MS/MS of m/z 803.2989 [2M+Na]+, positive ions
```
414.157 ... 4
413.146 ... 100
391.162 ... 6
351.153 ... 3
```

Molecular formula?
C21H21F3N2O2
Which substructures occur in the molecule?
amide; benzene ring; trifluoromethyl
Proposed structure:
NC(=O)c1cccc(NC(=O)C2(c3cccc(C(F)(F)F)c3)CCCCC2)c1
MS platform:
Bruker timsTOF Pro 2
CE:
40 eV
CCS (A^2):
269.5
